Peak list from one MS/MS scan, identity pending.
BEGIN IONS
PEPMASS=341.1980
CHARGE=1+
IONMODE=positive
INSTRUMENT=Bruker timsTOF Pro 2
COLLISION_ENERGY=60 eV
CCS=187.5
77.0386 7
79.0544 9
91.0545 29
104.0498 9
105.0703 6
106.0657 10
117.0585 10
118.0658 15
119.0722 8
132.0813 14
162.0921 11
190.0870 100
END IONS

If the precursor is [M+H]+, then M = 341.1980 - 1.0073 = 340.1907 Da.
Mass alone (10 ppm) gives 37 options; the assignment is C19H24N4O2, error +2.3 ppm, RDBE 10.
Peak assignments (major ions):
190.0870 C11H12NO2+, loss of C8H13N3
162.0921 C10H12NO+, loss of C9H13N3O
132.0813 C9H10N+, loss of C10H15N3O2
118.0658 C8H8N+, loss of C11H17N3O2
117.0585 C8H7N+, loss of C11H18N3O2
106.0657 C7H8N+, loss of C12H17N3O2
79.0544 C6H7+, loss of C13H18N4O2
Taken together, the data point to O=C(c1ccc(N2CCOCC2)cc1)N1CCCC1Cn1cccn1 (C19H24N4O2).
